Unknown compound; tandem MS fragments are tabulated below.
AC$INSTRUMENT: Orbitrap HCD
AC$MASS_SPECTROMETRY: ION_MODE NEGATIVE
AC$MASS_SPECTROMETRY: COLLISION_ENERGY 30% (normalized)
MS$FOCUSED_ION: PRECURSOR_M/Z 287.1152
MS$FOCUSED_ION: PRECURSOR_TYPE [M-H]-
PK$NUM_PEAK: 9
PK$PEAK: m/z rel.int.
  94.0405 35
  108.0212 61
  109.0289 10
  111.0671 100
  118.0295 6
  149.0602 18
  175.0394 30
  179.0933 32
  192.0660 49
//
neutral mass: 288.1222
precursor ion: C14H15N4O3-
fragments: 192.0660 C10H10NO3-; 179.0933 C8H11N4O-; 175.0394 C10H7O3-; 111.0671 C4H7N4-; 94.0405 C4H4N3-
formula: C14H16N4O3
rdbe: 9
groups: amide, benzene ring
smiles: CC(NC(=O)C1Oc2ccccc2OC1C)c1ncn[nH]1
